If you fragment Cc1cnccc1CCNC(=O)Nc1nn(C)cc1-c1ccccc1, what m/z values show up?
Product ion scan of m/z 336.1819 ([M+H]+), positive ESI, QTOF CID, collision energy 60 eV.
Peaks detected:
- High (> 30 %): 120.0811
- Mid (5–30 %): 77.0386, 92.0500, 117.0573, 118.0651, 130.0650, 200.0825
- Low (≤ 5 %): 91.0544
Collision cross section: 186.7
